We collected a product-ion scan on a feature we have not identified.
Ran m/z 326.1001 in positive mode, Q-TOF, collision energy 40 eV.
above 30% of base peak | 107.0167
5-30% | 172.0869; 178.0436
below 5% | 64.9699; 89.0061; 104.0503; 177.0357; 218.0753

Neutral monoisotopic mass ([M+H]+): 326.1001 - 1.0073 = 325.0928 Da
Taking C14H19N3O2S2 from the 63 candidates at 10 ppm (+2.9 ppm error, RDBE 7).
Interpreting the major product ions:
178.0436 C8H8N3S+, loss of C6H12O2S
107.0167 C3H7O2S+, loss of C11H13N3S
89.0061 C3H5OS+, loss of C11H15N3OS
Candidate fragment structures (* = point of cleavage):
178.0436 *Sc1nnc(-c2ccccc2)[nH]1
107.0167 *S(=O)(=O)C(C)C
Spectrum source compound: CC(C)S(=O)(=O)CCCSc1nnc(-c2ccccc2)[nH]1, C14H19N3O2S2.
